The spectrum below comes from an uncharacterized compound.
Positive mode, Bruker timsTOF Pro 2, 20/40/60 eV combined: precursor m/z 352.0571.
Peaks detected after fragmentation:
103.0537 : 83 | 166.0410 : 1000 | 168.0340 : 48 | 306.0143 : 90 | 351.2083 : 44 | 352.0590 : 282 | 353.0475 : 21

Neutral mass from [M+Na]+: 352.0571 - 22.9892 = 329.0679 Da.
Elemental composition C13H16FN3O2S2 (+3.3 ppm, RDBE 7), picked from 82 formulas within 10 ppm.
Sub-formulas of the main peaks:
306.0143 C11H10FN3NaOS2+, loss of C2H6O
166.0410 C5H9N3NaS+, loss of C8H7FO2S
103.0537 C8H7+, loss of C5H9FN3NaO2S2
Compound: CC(c1ccccc1F)S(=O)(=O)Cc1nsc(N(C)C)n1; Formula: C13H16FN3O2S2
